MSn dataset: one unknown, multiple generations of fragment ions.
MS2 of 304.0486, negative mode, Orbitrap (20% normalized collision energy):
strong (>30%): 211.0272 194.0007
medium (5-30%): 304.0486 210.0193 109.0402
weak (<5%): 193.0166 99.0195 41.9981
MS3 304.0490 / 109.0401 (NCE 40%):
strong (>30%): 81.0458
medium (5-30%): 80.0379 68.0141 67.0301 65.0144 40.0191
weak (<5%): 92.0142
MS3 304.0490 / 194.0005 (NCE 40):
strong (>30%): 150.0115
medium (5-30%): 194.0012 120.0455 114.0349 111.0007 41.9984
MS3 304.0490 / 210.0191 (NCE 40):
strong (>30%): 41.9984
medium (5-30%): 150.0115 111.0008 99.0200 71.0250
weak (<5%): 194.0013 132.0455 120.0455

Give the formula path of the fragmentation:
C14H11ClN3O3-, minus C9H6ClNO2 gives C5H5N2O-
C14H11ClN3O3-, minus C5H6N2O gives C9H5ClNO2-
Fragmented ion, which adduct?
[M-H]-
What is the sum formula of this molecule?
C14H12ClN3O3
Suggested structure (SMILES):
C(=NNC(=O)CNC(=O)c1ccc(Cl)cc1)c1ccoc1
